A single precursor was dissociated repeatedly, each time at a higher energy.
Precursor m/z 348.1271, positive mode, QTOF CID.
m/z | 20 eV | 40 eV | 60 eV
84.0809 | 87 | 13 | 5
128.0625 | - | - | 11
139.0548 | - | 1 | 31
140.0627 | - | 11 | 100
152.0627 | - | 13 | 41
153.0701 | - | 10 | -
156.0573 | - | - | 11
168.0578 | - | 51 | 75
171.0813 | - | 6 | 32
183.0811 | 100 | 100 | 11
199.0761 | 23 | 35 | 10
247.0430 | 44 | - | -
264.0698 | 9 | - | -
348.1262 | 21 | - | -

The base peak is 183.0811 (C13H11O+) when the collision energy is low and 140.0627 (C11H8+) when it is high.
ADDUCT: [M+H]+
FORMULA: C18H21NO4S
SMILES: COc1ccc(-c2ccc(S(=O)(=O)NCC3CCCO3)cc2)cc1
